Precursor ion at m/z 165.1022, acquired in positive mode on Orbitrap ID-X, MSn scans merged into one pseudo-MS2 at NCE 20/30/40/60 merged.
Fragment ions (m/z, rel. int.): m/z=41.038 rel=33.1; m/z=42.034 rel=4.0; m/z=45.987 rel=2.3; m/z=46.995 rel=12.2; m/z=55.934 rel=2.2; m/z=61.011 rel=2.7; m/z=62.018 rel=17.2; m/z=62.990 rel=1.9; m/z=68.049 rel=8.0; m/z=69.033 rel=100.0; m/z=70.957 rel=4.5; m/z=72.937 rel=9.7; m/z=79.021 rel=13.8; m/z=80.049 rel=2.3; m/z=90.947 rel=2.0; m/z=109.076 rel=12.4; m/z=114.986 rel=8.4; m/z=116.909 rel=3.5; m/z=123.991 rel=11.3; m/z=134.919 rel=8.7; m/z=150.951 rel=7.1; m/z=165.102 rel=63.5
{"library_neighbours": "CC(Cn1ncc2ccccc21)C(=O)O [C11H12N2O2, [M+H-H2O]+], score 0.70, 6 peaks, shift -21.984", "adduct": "[M+H-H2O]+", "neutral_mass": "182.1055", "formula": "C9H14N2O2", "smiles": "Cc1cc(C)n(CC(C)C(=O)O)n1"}
